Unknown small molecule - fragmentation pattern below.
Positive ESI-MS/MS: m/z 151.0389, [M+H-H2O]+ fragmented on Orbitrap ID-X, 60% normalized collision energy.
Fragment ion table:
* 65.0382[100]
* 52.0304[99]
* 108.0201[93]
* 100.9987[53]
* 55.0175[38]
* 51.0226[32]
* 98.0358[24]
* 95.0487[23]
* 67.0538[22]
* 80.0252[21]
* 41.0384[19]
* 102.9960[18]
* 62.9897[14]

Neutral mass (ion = [M+H-H2O]+): 151.0389 + 17.0033 = 168.0422 Da.
Mass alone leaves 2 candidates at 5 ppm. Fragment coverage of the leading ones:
C8H8O4 -0.4 ppm, 85%
C6H10F2OS +0.9 ppm, 49%
C6H10F2OS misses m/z 108.0201; C8H8O4 gets it as C6H4O2+.
Fragment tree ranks C8H8O4 first (-0.4 ppm, RDBE 5).
Peak-by-peak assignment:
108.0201 C6H4O2+, loss of C2H3O
98.0358 C5H6O2+, loss of C3HO
95.0487 C6H7O+, loss of C2O2
67.0538 C5H7+, loss of C3O3
65.0382 C5H5+, loss of C3H2O3
Q: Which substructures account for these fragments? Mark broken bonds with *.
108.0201 *c1cc(*)c(O)c(O)c1
Structure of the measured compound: 3,4-Dihydroxy-5-methoxybenzaldehyde, C8H8O4, COc1cc(C=O)cc(O)c1O.
